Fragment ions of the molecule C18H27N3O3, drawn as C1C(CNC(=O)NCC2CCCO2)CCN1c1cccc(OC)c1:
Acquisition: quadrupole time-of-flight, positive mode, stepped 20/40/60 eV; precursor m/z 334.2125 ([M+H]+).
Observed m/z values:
strong (>30%): 233.129
medium (5-30%): 188.108 190.118 136.076 334.213 102.092
weak (<5%): 162.092 175.100 134.060 85.065 207.149 148.076
